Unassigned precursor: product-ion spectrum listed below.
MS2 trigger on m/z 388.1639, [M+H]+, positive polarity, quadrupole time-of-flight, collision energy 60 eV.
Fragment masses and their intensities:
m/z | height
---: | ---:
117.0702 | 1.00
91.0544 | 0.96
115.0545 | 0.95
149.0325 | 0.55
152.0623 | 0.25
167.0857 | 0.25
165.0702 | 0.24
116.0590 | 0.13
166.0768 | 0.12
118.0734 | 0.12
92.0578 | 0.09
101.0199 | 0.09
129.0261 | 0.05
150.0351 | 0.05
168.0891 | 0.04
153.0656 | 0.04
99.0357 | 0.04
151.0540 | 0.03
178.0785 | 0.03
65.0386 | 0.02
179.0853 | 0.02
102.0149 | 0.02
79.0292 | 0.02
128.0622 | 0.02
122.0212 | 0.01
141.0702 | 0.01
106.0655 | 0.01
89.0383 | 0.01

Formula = C21H20F3N3O
Smiles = O=C(Cn1ccc(C(F)(F)F)n1)NCCC(c1ccccc1)c1ccccc1
